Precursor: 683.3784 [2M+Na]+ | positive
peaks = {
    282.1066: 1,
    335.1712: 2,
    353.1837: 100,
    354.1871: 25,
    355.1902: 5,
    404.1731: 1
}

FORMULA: C19H26N2O3
PRECURSOR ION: C38H52N4NaO6+
FRAGMENTS: 353.1837 C19H26N2NaO3+
INSTRUMENT: Bruker timsTOF Pro 2
COLLISION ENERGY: 40 eV
CCS: 257.5
